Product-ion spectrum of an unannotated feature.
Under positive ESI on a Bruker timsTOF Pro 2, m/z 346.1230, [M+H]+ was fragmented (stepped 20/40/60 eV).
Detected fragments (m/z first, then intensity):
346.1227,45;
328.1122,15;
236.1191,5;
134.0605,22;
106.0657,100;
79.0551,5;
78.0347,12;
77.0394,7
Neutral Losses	H2O (water) to 328.1122
Formula	C17H19N3O3S
Smiles	CCc1cccnc1C(=O)Nc1cccc(N2CCCS2(=O)=O)c1
